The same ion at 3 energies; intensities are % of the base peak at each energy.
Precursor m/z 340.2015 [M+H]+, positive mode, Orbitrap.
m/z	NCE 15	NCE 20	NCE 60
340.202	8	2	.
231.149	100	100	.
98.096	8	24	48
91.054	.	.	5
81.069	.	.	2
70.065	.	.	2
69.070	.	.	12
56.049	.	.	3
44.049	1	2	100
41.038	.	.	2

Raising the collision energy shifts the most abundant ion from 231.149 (C14H19N2O+) to 44.049 (C2H6N+).
Label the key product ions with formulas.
231.149 C14H19N2O+, 98.096 C6H12N+, 69.070 C5H9+, 44.049 C2H6N+
MolecularFormula:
C20H25N3O2
Any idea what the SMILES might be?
Cc1cccc(OCC2CCCN(C(=O)NCc3ccccc3)C2)n1
